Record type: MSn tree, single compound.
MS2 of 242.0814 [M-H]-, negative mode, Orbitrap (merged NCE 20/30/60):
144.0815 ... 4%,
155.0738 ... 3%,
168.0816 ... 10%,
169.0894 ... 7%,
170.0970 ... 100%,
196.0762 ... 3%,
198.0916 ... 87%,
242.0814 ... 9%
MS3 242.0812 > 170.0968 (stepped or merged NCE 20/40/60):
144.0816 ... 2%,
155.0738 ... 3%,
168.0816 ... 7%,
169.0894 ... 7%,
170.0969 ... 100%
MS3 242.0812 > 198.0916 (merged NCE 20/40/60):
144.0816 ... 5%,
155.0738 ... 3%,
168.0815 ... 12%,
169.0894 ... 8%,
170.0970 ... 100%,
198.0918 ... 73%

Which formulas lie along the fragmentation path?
C14H12NO3- -(C2O3)-> C12H12N-
C14H12NO3- -(CO2)-> C13H12NO-
Q: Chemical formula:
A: C14H13NO3
Q: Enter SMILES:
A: Cc1ccc(-n2cc(C(=O)O)ccc2=O)cc1C
